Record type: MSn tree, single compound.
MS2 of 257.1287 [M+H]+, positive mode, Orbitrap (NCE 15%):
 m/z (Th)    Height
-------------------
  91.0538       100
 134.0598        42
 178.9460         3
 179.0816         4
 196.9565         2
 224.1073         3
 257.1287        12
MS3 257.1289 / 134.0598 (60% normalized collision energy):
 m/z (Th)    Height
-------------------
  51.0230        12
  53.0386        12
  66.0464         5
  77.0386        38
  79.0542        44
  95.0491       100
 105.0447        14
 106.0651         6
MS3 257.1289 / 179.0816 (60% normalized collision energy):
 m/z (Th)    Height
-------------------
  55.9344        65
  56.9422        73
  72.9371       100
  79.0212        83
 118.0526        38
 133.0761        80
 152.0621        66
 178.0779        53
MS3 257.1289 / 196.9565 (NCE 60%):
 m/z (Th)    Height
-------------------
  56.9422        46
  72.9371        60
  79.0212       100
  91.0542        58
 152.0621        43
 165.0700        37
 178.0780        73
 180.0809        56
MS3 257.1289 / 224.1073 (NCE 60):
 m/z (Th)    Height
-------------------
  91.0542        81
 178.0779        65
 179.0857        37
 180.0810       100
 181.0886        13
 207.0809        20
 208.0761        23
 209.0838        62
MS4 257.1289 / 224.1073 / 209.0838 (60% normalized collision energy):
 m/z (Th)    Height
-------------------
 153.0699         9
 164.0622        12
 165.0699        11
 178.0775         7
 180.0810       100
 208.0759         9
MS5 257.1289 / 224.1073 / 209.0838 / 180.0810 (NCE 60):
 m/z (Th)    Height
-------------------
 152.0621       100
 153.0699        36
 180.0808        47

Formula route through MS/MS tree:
C15H17N2O2+, minus C7H9NO gives C8H8NO+
C15H17N2O2+, minus C6H6 gives C9H11N2O2+
C15H17N2O2+, minus H3NO gives C15H14NO+, minus CH3 gives C14H11NO+, minus CHO gives C13H10N+
Give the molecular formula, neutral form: C15H16N2O2
Class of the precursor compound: Benzenoids > Benzene and substituted derivatives > Phenylmethylamines
Enter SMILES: Cc1ccc(C(=O)NO)cc1NCc1ccccc1
Annotated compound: TH34
